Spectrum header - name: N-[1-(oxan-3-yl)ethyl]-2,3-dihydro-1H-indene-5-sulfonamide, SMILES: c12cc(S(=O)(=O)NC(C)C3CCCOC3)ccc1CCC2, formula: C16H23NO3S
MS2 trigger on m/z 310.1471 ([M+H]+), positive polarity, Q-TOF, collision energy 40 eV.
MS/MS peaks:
181.0323 ... 234, 117.0706 ... 999, 115.0551 ... 206, 113.0971 ... 226, 95.0866 ... 93, 93.0714 ... 24, 91.0554 ... 78, 71.0506 ... 98.
